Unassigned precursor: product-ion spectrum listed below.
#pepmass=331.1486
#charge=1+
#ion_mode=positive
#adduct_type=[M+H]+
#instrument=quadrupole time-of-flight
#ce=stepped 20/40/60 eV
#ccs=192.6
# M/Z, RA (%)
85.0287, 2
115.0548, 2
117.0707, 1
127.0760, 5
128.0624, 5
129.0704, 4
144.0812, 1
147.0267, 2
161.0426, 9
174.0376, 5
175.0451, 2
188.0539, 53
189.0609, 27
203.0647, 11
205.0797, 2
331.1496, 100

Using [M+H]+, the arithmetic 331.1486 - 1.0073 gives 330.1413 Da for M.
57 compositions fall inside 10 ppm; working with C18H22N2O2S (+3.4 ppm; RDBE 9).
Taking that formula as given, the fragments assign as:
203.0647 C11H11N2S+, loss of C7H12O2
189.0609 C11H11NS+, loss of C7H12NO2
188.0539 C11H10NS+, loss of C7H13NO2
174.0376 C10H8NS+, loss of C8H15NO2
127.0760 C7H11O2+, loss of C11H12N2S
Proposed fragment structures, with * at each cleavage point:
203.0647 *NCc1ccc(-c2scnc2C)cc1
189.0609 *Cc1ccc(-c2scnc2C)cc1
188.0539 *Cc1ccc(-c2scnc2C)cc1
174.0376 *c1ccc(-c2scnc2C)cc1
Correct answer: Cc1ncsc1-c1ccc(CNC(=O)CCC2CCCO2)cc1 with formula C18H22N2O2S
